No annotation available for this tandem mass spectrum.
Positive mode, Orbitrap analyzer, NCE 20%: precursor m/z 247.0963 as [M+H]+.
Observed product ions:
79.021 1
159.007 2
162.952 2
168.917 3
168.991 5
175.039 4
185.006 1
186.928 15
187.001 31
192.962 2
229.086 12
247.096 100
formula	C14H14O4
smiles	CC(C)(O)C1Cc2cc3ccc(=O)oc3cc2O1
name	Marmesin
